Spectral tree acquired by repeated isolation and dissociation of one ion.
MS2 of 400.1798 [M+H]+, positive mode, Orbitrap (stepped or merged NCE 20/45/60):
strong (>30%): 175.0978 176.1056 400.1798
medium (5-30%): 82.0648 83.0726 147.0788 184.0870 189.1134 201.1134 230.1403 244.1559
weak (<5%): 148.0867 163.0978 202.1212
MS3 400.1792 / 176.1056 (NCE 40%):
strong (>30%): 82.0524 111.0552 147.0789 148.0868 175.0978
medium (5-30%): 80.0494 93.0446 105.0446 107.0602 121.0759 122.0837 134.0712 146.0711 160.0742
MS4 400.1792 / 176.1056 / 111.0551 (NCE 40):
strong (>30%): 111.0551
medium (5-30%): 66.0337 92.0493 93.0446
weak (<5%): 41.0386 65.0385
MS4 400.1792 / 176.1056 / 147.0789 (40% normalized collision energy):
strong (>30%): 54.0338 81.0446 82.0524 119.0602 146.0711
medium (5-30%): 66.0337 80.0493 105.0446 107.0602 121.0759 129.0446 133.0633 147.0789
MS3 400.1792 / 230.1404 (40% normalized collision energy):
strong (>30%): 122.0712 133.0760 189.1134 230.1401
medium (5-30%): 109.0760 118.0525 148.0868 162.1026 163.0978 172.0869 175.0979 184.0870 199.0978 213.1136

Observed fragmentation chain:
C20H26N5O2S+, minus C11H14NO2S gives C9H12N4+, minus CH3N gives C8H9N3+
C20H26N5O2S+, minus C8H10O2S gives C12H16N5+
Formula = C20H25N5O2S
Smiles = c1c(C)nn2c(N3CCC(N(C)S(=O)(=O)Cc4ccccc4)C3)cc(C)nc12
